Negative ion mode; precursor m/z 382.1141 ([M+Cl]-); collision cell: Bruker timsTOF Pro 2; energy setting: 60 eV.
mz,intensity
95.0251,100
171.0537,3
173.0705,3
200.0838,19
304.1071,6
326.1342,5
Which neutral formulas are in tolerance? C18H19F2N3O2 (+0.5 ppm), C11H26ClN3O7 (-3.5 ppm), C18H22FN3OS (-5.9 ppm), C12H26FNO7S (+9.5 ppm); 61 CHNOPSFCl formulas within 10 ppm. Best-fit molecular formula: C18H19F2N3O2. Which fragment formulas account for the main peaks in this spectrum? 326.1342 C18H17FN3O2-; 95.0251 C4H3N2O-. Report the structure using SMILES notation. O=C(Nc1cccc(Cn2cccnc2=O)c1)C1CCCC(F)(F)C1.
